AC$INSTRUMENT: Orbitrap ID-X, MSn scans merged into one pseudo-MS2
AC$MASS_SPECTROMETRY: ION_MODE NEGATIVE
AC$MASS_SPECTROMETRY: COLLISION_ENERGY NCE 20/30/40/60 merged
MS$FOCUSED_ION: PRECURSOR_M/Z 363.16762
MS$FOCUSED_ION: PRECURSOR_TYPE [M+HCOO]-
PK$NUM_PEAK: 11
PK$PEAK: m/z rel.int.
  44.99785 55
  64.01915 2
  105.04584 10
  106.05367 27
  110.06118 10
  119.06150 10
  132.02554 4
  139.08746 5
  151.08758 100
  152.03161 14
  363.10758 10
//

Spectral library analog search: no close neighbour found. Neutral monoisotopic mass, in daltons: 318.1692. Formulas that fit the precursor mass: C16H22N4O3 (+0.7 ppm), C13H23FN4O4 (-2.9 ppm), C10H23N8O2P (+4.0 ppm); 14 CHNOPSFCl formulas within 5 ppm. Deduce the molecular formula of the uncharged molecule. C16H22N4O3. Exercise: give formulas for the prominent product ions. 151.08758 C8H11N2O-, 119.06150 C7H7N2-, 110.06118 C6H8NO-, 106.05367 C6H6N2-, 105.04584 C6H5N2-. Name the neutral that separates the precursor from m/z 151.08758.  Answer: C9H12N2O4. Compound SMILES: COCCc1ccnc(NC(=O)N2CC(NC(=O)C3CC3)C2)c1.
